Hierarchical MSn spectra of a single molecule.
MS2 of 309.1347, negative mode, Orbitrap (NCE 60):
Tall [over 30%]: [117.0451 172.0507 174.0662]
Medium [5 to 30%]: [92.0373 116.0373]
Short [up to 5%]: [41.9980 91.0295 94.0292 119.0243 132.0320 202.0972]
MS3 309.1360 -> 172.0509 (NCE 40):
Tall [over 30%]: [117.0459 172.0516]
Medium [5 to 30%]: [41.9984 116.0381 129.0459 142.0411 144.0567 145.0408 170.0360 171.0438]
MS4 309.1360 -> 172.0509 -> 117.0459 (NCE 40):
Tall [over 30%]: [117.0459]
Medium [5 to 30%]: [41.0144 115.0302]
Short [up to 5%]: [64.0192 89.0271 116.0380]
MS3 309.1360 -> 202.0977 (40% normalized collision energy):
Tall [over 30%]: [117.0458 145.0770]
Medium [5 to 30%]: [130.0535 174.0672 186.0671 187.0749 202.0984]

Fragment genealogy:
C17H17N4O2- -(C8H11NO)-> C9H6N3O- -(C2HNO)-> C7H5N2-
adduct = [M-H]-
formula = C17H18N4O2
name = N-[(2-ETHOXYPYRIDIN-3-YL)METHYL]-N-METHYL-1H-1,3-BENZODIAZOLE-5-CARBOXAMIDE
smiles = CCOc1ncccc1CN(C)C(=O)c1ccc2nc[nH]c2c1
